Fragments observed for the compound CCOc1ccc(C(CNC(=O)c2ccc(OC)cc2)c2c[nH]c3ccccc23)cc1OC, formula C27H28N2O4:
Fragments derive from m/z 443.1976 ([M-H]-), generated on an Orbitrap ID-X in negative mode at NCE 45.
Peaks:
250.0853 : 100
236.0697 : 48
150.0548 : 41
235.0619 : 22
41.9979 : 20
251.0931 : 5
116.0496 : 2
